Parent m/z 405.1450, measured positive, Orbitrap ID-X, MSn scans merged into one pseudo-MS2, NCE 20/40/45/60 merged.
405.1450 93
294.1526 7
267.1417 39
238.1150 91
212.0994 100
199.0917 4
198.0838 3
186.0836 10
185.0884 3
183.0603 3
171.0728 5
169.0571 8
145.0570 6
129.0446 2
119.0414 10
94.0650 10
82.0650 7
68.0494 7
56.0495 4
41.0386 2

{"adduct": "[M+H]+", "neutral_mass": "404.1384", "candidate_formulas": "C13H24ClF3N6OS (+1.1 ppm), C17H26Cl2N4O3 (-1.2 ppm), C16H17F5N6O (-1.7 ppm), C17H21N6O4P (+3.8 ppm); 81 CHNOPSFCl formulas within 5 ppm", "formula": "C16H17F5N6O", "groups": "tertiary amine, piperazine, pyrimidine, trifluoromethyl", "smiles": "FC(F)c1cc(N2CCN(Cc3nnc(C(F)(F)F)o3)CC2)nc(C2CC2)n1"}
